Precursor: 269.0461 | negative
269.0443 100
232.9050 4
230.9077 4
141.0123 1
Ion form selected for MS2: [M-H]-. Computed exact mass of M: 270.0528. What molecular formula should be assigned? C15H10O5. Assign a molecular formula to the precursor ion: C15H9O5-. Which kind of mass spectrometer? Orbitrap ID-X. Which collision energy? NCE 20.
